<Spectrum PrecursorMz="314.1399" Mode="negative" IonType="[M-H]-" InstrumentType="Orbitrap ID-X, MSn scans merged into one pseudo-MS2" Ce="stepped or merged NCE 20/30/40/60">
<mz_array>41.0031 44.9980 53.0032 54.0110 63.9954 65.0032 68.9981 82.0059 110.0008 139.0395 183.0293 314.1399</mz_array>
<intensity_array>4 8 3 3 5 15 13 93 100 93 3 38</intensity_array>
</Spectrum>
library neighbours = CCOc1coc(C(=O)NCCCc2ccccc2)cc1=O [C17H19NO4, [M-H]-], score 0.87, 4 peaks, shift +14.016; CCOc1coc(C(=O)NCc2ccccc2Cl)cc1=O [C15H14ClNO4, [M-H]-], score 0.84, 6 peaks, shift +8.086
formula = C18H21NO4
fragments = 139.0395 C7H7O3-, 110.0008 C5H2O3-, 82.0059 C4H2O2-, 65.0032 C4HO-, 63.9954 C4O-
groups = amide; benzene ring
smiles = CCCCc1ccc(NC(=O)c2cc(=O)c(OCC)co2)cc1
